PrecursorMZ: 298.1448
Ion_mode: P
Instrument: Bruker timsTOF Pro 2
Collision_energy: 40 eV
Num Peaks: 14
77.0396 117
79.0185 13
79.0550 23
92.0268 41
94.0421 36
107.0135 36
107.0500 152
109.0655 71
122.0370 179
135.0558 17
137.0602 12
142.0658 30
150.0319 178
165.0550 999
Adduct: [M+H]+
Candidate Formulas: C12H25Cl2N3O (+0.2 ppm), C18H19NO3 (+3.5 ppm), C9H24N5O2PS (-4.4 ppm), C13H19F4NO2 (+7.8 ppm); 24 CHNOPSFCl formulas within 10 ppm
Formula: C18H19NO3
Precursor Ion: C18H20NO3+
Fragments: 165.0550 C9H9O3+; 122.0370 C7H6O2+; 107.0500 C7H7O+
Diagnostic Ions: 77.0396 = phenyl
Smiles: COc1ccc(OC)c(C(=O)N2CCc3ccccc3C2)c1
